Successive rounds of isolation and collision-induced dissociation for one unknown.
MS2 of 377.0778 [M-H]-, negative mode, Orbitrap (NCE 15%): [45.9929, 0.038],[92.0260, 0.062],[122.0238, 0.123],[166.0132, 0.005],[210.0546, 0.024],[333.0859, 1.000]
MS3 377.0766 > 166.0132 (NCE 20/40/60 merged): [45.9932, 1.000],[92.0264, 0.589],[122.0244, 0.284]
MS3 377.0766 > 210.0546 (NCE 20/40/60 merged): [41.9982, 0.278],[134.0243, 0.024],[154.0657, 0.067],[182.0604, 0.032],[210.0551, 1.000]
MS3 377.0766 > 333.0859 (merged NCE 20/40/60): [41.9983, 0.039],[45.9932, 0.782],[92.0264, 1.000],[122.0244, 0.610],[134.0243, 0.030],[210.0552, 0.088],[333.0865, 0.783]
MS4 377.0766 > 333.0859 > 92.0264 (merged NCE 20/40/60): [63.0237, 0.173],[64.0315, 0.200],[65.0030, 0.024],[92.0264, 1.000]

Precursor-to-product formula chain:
C20H13N2O6- -(C7H5NO4)-> C13H8NO2-
C20H13N2O6- -(CO2)-> C19H13N2O4- -(C13H9N2O3)-> C6H4O-
Formula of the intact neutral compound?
C20H14N2O6
Chemical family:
Benzene and substituted derivatives / Anilides
Elucidated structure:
O=C(Nc1ccc(Oc2ccccc2)cc1)c1cccc([N+](=O)[O-])c1C(=O)O
